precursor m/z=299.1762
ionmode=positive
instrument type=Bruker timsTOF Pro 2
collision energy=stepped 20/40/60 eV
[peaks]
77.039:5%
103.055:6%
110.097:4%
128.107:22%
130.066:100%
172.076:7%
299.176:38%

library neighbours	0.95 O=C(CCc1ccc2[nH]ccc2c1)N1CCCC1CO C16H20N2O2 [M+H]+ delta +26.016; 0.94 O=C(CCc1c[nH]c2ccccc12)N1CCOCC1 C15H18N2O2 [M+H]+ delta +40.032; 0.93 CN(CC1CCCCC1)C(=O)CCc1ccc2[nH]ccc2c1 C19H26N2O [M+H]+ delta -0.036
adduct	[M+H]+
candidate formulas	C18H22N2O2 (+2.7 ppm), C8H23FN8OS (-3.5 ppm), C15H26ClF3 (+4.7 ppm), C14H28ClFO3 (-7.3 ppm), C13H20F2N6 (-9.5 ppm); 23 CHNOPSFCl formulas within 10 ppm
formula	C18H22N2O2
fragments	172.076 C11H10NO+; 130.066 C9H8N+; 128.107 C7H14NO+; 110.097 C7H12N+; 77.039 C6H5+
diagnostic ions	77.039 = phenyl
smiles	O=C(CCc1ccc2[nH]ccc2c1)N1CC(C2CCOC2)C1
